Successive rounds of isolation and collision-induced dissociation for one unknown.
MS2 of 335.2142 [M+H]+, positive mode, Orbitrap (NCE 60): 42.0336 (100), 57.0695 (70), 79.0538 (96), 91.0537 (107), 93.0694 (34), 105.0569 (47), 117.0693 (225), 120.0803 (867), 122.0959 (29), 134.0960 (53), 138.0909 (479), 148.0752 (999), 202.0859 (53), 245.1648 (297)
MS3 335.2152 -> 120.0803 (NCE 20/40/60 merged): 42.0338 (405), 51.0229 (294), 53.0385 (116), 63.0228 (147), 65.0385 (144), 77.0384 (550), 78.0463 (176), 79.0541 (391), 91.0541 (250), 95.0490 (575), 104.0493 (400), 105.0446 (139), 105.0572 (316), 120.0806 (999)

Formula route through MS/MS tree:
C19H31N2OS+ -(C11H21NOS)-> C8H10N+
{"formula": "C19H30N2OS", "smiles": "CN(C)c1cccc(C(=O)N2CCCCC2CSC(C)(C)C)c1"}
